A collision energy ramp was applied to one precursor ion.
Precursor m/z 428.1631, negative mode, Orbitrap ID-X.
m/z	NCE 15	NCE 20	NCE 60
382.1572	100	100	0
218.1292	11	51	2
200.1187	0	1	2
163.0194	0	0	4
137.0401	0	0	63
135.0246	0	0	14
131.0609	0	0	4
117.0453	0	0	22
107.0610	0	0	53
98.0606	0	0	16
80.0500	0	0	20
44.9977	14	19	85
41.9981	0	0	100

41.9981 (CNO-) becomes the base peak at high energy, while 382.1572 (C21H21FN3O3-) holds that role at low energy.
adduct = [M+HCOO]-
fragments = 382.1572 C21H21FN3O3-, 218.1292 C12H16N3O-, 117.0453 C7H5N2-, 107.0610 C6H7N2-, 98.0606 C5H8NO-, 80.0500 C5H6N-, 41.9981 CNO-
formula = C21H22FN3O3
smiles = NC(=O)C1CCN(c2ccccc2NC(=O)C2Cc3cc(F)ccc3O2)CC1
